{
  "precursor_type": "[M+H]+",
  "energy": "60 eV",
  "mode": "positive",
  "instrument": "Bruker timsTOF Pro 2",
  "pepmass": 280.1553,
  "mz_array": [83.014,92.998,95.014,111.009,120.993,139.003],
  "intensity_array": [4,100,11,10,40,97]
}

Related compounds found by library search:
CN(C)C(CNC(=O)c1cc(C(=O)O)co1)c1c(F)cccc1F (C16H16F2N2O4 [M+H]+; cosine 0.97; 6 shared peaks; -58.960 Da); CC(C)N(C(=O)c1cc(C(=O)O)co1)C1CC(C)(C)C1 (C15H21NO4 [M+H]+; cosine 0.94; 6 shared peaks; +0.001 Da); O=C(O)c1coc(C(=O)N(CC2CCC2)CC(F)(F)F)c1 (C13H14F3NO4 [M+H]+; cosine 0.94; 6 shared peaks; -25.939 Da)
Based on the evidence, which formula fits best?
C15H21NO4
Anyone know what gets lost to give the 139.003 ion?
C9H19N
What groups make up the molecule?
carboxylic acid; amide; pyrrolidine; furan
Deduced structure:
CCC(CC)C1CCN(C(=O)c2cc(C(=O)O)co2)C1
